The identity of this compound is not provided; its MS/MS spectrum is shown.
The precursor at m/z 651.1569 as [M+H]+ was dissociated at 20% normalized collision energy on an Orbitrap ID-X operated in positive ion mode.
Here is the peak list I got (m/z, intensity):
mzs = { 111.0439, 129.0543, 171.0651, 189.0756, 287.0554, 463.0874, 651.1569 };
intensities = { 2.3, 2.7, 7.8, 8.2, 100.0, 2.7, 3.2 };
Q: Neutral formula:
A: C29H30O17
Q: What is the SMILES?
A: CC(=O)OC1C(O)C(C)OC(OC2C(Oc3cc(O)c4c(=O)cc(-c5ccc(O)c(O)c5)oc4c3)OC(C(=O)O)C(O)C2O)C1O
